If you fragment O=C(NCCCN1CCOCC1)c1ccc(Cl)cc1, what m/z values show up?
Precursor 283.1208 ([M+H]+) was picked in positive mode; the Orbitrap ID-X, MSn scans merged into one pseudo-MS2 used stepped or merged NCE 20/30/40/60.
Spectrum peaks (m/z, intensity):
Ion m/z	Height	Annotation
74.0151	6	C6H2+
75.0229	43	C6H3+
84.9839	4
93.0335	3
94.0413	4
110.9996	6	C6H4Cl+
111.0441	3
129.0101	29
138.9945	100	C7H4ClO+
139.0056	26
196.0525	76	C10H11ClNO+
283.1217	32	C14H20ClN2O2+
